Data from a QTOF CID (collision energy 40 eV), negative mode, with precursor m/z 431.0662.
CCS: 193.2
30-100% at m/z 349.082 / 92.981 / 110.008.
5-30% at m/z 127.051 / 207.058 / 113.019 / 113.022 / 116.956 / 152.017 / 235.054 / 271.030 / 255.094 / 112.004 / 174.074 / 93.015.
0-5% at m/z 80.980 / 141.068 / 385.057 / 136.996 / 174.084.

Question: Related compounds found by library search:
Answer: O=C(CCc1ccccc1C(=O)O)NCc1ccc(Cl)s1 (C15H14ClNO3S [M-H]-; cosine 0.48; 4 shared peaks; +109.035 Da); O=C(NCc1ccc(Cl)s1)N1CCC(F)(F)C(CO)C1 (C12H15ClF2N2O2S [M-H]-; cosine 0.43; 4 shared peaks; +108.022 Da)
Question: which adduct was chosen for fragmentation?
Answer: [M+HCOO]-
Question: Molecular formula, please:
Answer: C17H17ClF2N2O2S
Question: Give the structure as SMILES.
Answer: O=C(CN1CCOC(c2ccc(F)cc2F)C1)NCc1ccc(Cl)s1
